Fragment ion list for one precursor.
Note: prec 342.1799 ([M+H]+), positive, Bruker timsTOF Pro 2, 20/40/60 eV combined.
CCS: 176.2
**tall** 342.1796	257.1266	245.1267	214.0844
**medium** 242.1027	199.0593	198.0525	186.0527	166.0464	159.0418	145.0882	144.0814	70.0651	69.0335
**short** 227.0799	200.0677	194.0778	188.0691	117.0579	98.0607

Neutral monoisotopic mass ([M+H]+): 342.1799 - 1.0073 = 341.1726 Da
Mass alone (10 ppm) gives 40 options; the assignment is C17H22F3N3O, error +3.3 ppm, RDBE 7.
What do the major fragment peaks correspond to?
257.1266 C13H16F3N2+, loss of C4H7NO
245.1267 C12H16F3N2+, loss of C5H7NO
242.1027 C12H13F3N2+, loss of C5H10NO
214.0844 C11H11F3N+, loss of C6H12N2O
186.0527 C9H7F3N+, loss of C8H16N2O
166.0464 C9H6F2N+, loss of C8H17FN2O
70.0651 C4H8N+, loss of C13H15F3N2O
Product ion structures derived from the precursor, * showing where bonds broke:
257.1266 *Cc1cc(C(F)(F)F)ccc1N1CCN(C)CC1
245.1267 *c1cc(C(F)(F)F)ccc1N1CCN(C)CC1
242.1027 *c1cc(C(F)(F)F)ccc1N1CCN(C)CC1
This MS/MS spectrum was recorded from C1CN(c2ccc(C(F)(F)F)cc2CNC(=O)C2CC2)CCN1C, which has the formula C17H22F3N3O.
